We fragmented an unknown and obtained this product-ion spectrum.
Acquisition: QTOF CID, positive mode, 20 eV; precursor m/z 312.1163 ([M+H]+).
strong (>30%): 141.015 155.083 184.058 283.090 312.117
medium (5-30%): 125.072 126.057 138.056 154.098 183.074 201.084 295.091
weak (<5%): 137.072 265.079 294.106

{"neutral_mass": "311.1081", "precursor_ion": "C14H16F2N3O3+", "fragments": "295.091 C14H13F2N2O3+, 283.090 C13H13F2N2O3+, 265.079 C13H11F2N2O2+, 201.084 C9H11F2N2O+, 184.058 C9H8F2NO+, 183.074 C9H9F2N2+, 141.015 C7H3F2O+", "neutral_losses": "H3N (ammonia) to 295.091", "formula": "C14H15F2N3O3", "rdbe": "8", "groups": "amide, lactam, benzene ring, aryl fluoride", "smiles": "O=C1CC(C(=O)NCCNC(=O)c2ccc(F)cc2F)CN1"}
